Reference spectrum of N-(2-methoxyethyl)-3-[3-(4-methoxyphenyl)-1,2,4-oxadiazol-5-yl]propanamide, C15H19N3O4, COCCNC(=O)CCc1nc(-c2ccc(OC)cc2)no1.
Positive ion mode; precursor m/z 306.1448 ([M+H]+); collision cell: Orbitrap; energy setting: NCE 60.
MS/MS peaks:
- >30%: 126.0544 98.0595 59.0488 55.0175 44.0492
- 5-30%: 70.0647 55.0539
- <5%: 56.0491
